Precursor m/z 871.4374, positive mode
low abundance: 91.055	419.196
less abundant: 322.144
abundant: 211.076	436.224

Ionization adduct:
[2M+H]+
Best-fit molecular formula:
C25H29N3O4
Annotate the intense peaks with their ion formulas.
436.224 C25H30N3O4+; 322.144 C20H20NO3+; 211.076 C14H11O2+
Putative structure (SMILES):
C1(C(=O)N2CCCC2C(N)=O)CCN(C(=O)c2ccc(OCc3ccccc3)cc2)CC1
Instrument:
Bruker timsTOF Pro 2
CE:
20/40/60 eV combined
CCS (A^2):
293.3
